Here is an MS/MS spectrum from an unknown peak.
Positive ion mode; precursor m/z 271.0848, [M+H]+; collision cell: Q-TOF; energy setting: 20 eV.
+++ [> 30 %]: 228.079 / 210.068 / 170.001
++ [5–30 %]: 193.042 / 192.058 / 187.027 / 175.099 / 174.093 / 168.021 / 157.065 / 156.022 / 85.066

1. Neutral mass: 270.0771
2. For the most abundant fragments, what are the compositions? 228.079 C11H15ClNO2+; 210.068 C11H13ClNO+; 192.058 C11H11ClN+; 174.093 C11H12NO+; 170.001 C7H5ClNO2+; 168.021 C8H7ClNO+; 156.022 C7H7ClNO+; 85.066 C5H9O+
3. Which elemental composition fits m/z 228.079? C11H15ClNO2+
4. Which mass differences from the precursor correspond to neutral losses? CHNO (isocyanic acid) to 228.079
5. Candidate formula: C12H15ClN2O3
6. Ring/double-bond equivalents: 6
7. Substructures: urea, benzene ring, aryl chloride
8. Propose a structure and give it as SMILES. NC(=O)Nc1cc(Cl)ccc1OCC1CCOC1
9. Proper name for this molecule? {5-chloro-2-[(oxolan-3-yl)methoxy]phenyl}urea
